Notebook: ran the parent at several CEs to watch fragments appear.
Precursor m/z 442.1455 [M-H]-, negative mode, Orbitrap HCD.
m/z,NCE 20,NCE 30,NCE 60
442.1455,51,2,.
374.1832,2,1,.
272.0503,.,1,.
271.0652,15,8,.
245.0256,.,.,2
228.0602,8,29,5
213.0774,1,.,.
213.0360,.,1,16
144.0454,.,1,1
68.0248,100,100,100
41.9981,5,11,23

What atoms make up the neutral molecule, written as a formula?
C23H21N7OS
Structure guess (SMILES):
Cc1nn(C)c2nc(-c3cccs3)cc(C(=O)NCc3ccccc3Cn3cncn3)c12
